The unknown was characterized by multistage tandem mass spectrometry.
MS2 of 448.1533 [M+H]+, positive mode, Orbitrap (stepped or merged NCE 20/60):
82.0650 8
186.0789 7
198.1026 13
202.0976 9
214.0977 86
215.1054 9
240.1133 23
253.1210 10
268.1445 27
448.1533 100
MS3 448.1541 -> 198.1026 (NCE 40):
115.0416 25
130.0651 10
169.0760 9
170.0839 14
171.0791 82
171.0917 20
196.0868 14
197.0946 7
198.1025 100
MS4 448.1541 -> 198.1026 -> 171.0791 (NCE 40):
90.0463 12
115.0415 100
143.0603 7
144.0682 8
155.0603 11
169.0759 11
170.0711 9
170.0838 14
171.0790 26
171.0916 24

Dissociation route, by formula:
C24H23ClN5O2+ -(C12H11ClN2O2)-> C12H12N3+ -(C2H3)-> C10H9N3+
Give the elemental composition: C24H22ClN5O2. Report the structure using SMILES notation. COc1ccc(-c2cc(N3CCC(C(=O)Nc4cc(Cl)ccc4C#N)CC3)ncn2)cc1.
